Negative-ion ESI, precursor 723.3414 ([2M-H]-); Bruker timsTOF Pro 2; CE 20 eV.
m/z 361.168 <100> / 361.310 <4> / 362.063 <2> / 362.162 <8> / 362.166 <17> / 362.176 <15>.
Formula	C21H22N4O2
